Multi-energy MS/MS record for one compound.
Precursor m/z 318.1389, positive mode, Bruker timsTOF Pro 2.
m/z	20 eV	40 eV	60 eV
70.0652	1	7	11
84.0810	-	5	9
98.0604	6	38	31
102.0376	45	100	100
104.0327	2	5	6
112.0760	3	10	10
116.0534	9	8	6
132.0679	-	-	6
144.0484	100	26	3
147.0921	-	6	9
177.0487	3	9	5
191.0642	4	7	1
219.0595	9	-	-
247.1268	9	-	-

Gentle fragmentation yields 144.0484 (C6H10NOS+) as the main ion, while stronger fragmentation makes 102.0376 (C4H8NS+) the main ion.
1. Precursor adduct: [M+H]+
2. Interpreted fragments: 144.0484 C6H10NOS+; 112.0760 C6H10NO+; 102.0376 C4H8NS+; 98.0604 C5H8NO+; 70.0652 C4H8N+
3. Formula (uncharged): C15H19N5OS
4. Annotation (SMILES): c1cc(C)c(C)cc1-n1nnnc1SCC(=O)N1CCCC1
